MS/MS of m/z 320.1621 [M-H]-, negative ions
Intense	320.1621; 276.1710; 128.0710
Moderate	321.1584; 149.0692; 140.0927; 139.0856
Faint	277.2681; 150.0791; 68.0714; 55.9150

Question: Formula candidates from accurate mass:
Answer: C9H23N9O2S (-0.5 ppm), C16H23N3O4 (+1.6 ppm), C10H24N7O3P (+4.8 ppm), C11H21F2N7O2 (-9.7 ppm); 26 CHNOPSFCl formulas within 10 ppm
Question: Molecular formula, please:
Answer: C16H23N3O4
Question: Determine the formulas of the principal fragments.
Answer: 276.1710 C15H22N3O2-, 139.0856 C7H11N2O-, 128.0710 C6H10NO2-
Question: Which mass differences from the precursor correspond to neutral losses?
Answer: CO2 (carbon dioxide) to 276.1710
Question: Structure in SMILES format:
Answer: O=C(O)CC1CCCN1C(=O)CCc1nc(C2CCCC2)no1
Question: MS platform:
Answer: Bruker timsTOF Pro 2
Question: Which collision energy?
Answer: stepped 20/40/60 eV
Question: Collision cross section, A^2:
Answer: 191.8
